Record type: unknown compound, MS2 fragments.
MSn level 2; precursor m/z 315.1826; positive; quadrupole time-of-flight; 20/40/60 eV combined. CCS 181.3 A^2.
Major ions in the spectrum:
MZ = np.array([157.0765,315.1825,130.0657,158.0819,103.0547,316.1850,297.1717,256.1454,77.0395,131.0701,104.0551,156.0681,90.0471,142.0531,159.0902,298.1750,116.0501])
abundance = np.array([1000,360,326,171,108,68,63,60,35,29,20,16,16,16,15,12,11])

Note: [M+H]+ assumed; M = 315.1826 - 1.0073 = 314.1753 Da.
Formula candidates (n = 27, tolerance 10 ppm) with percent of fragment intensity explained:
C8H24FN8O2P +3.0 ppm, 76%
C17H22N4O2 +3.3 ppm, 81%
C12H20F2N8 -8.2 ppm, 25%
C10H19FN10O +8.2 ppm, 28%
C22H22N2 -9.5 ppm, 75%
Highest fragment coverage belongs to C17H22N4O2, which deviates by +3.3 ppm and has RDBE 9.
Working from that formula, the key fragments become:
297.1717 C17H21N4O+, loss of water (H2O)
256.1454 C15H18N3O+, loss of C2H5NO
157.0765 C10H9N2+, loss of C7H14N2O2
130.0657 C9H8N+, loss of C8H15N3O2
103.0547 C8H7+, loss of C9H16N4O2
77.0395 C6H5+, loss of C11H18N4O2; phenyl
The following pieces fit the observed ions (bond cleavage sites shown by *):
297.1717 *C1(CC(N)=O)CCCN(Cc2ccc(-n3ccnc3)cc2)C1
256.1454 *C1(O)CCCN(Cc2ccc(-n3ccnc3)cc2)C1
157.0765 *Cc1ccc(-n2ccnc2)cc1
77.0395 *c1ccc(*)cc1
Hence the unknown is NC(=O)CC1(O)CCCN(Cc2ccc(-n3ccnc3)cc2)C1, corresponding to C17H22N4O2.
